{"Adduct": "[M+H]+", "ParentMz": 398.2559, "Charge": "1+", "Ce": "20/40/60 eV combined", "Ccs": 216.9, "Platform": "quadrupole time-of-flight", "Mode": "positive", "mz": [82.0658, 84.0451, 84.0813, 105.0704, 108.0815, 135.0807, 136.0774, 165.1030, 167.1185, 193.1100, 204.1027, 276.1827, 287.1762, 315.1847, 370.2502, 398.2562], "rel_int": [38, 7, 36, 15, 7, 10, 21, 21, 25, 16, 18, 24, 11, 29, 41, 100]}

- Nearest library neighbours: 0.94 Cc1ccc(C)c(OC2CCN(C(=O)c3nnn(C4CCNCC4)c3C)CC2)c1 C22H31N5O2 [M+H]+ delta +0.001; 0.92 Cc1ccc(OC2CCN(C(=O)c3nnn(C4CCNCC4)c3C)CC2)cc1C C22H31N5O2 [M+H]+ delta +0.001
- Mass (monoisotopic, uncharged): 397.2478
- Possible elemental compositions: C22H31N5O2 (+2.1 ppm), C19H35ClF3N3 (+3.7 ppm), C14H35N7O4S (+3.8 ppm); 36 CHNOPSFCl formulas within 10 ppm
- Give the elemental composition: C22H31N5O2
- Elucidated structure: C1(Oc2c(C)cccc2C)CCN(C(=O)c2nnn(C3CCNCC3)c2C)CC1
